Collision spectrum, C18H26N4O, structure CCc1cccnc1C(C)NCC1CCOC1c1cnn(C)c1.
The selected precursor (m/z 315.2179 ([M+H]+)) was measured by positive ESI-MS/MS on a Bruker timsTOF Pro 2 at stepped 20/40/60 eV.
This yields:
106.065 (31), 118.065 (334), 134.097 (999), 163.124 (790), 315.219 (40)
